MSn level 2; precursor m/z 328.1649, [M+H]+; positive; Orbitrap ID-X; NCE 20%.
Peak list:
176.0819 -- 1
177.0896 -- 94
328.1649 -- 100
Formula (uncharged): C18H21N3O3
Exercise: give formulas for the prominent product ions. 177.0896 C9H11N3O+
What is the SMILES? c1ccc(OCCC)cc1Oc1cc2c(cc1N)n(C)c(=O)n2C
